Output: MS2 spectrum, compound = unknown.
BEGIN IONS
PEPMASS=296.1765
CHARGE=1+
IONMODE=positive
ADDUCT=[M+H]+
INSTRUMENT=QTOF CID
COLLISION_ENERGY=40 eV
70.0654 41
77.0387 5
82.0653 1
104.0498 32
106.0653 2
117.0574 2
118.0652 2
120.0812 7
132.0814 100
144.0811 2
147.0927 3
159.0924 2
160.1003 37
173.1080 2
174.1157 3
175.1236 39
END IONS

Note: [M+H]+ assumed; M = 296.1765 - 1.0073 = 295.1692 Da.
14 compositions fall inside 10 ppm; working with C18H21N3O (+2.6 ppm; RDBE 10).
Consistent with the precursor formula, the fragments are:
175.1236 C11H15N2+, loss of C7H7NO
160.1003 C10H12N2+, loss of C8H10NO
132.0814 C9H10N+, loss of C9H12N2O
120.0812 C8H10N+, loss of C10H12N2O
104.0498 C7H6N+, loss of C11H16N2O
77.0387 C6H5+, loss of C12H17N3O; phenyl
70.0654 C4H8N+, loss of C14H14N2O
Best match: c1ccc(NC(=O)CN2CCN(c3ccccc3)CC2)cc1 [C18H21N3O]
